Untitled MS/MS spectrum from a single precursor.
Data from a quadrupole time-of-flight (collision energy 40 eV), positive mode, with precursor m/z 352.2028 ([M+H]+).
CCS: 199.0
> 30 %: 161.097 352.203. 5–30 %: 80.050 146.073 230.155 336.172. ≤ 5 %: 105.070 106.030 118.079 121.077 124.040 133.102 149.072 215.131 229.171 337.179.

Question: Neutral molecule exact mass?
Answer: 351.1947
Question: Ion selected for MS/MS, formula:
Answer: C21H26N3O2+
Question: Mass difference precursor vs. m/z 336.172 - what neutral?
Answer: CH4
Question: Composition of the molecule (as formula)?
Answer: C21H25N3O2
Question: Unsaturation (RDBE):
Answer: 11
Question: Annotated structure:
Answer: C1CN(C(=O)c2ccncc2)CCN1C(=O)c1ccc(C(C)(C)C)cc1
